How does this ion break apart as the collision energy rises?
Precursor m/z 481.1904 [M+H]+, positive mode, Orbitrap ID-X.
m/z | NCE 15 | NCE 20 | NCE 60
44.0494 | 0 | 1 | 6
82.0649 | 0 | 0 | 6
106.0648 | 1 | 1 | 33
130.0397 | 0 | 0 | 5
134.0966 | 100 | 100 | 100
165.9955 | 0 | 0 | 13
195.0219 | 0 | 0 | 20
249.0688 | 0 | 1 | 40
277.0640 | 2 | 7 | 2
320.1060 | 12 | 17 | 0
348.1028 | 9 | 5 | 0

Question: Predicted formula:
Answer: C25H28N4O4S
Question: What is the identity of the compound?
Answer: 1-(4-CYANOBENZENESULFONYL)-N-[1-OXO-1-(1,2,3,4-TETRAHYDROQUINOLIN-1-YL)PROPAN-2-YL]PIPERIDINE-4-CARBOXAMIDE
Question: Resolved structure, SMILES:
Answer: CC(NC(=O)C1CCN(S(=O)(=O)c2ccc(C#N)cc2)CC1)C(=O)N1CCCc2ccccc21
